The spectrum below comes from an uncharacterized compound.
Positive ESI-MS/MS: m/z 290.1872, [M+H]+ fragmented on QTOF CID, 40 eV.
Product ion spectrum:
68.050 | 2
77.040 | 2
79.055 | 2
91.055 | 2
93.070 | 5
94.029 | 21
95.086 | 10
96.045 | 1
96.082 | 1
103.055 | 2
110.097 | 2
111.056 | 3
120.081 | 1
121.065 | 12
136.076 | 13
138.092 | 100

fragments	138.092 C8H12NO+, 136.076 C8H10NO+, 121.065 C8H9O+, 95.086 C7H11+, 94.029 C5H4NO+, 93.070 C7H9+
formula	C16H23N3O2
rdbe	7
smiles	CC(C)n1cccc1C(=O)NC12CCCCC1NC(=O)C2
name	rac-N-[(3aR,7aS)-2-oxo-octahydro-1H-indol-3a-yl]-1-(propan-2-yl)-1H-pyrrole-2-carboxamide
